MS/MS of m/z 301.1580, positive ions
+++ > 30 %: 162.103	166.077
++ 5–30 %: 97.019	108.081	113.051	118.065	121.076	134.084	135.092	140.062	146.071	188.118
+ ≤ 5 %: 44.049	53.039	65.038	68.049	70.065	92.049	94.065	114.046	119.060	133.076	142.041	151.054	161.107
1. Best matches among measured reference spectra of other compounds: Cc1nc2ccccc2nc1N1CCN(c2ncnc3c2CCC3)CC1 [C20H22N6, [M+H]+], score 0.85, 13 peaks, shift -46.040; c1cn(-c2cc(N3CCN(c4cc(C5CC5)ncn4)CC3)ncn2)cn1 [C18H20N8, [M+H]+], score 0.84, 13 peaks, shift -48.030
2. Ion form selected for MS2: [M+H]+
3. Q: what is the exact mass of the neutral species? 300.1499
4. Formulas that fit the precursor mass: C15H17FN6 (+2.8 ppm), C8H25N6O2PS (+3.3 ppm), C11H22F2N2O5 (+3.5 ppm), C11H25FN2O4S (-3.9 ppm), C9H19F3N6O2 (-4.8 ppm); 15 CHNOPSFCl formulas within 5 ppm
5. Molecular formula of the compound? C15H17FN6
6. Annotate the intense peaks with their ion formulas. 188.118 C11H14N3+; 166.077 C8H9FN3+; 162.103 C9H12N3+; 146.071 C8H8N3+; 97.019 C4H2FN2+
7. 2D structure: Fc1cncnc1N1CCN(c2cc(C3CC3)ncn2)CC1
8. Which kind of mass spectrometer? Orbitrap ID-X
9. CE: 60% (normalized)
